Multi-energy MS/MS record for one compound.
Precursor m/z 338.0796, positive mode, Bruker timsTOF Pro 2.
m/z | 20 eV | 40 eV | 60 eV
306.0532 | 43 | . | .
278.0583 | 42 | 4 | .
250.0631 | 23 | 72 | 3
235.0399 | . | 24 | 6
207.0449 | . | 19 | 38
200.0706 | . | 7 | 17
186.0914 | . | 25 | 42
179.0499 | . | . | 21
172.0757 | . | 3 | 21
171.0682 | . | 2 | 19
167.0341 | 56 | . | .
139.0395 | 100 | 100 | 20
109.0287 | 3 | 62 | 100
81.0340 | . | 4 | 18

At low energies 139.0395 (C7H7O3+) dominates the spectrum; 109.0287 (C6H5O2+) does so at high energies.
Q: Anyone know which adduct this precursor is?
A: [M+H]+
Q: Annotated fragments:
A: 306.0532 C15H13ClNO4+, 278.0583 C14H13ClNO3+, 250.0631 C13H13ClNO2+, 200.0706 C12H10NO2+, 186.0914 C12H12NO+, 167.0341 C8H7O4+, 139.0395 C7H7O3+, 109.0287 C6H5O2+
Q: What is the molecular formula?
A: C16H16ClNO5
Q: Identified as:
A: methyl 2-{3-[(3-chloro-4-methoxyphenyl)(methyl)carbamoyl]furan-2-yl}acetate
Q: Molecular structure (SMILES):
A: COC(=O)Cc1occc1C(=O)N(C)c1ccc(OC)c(Cl)c1
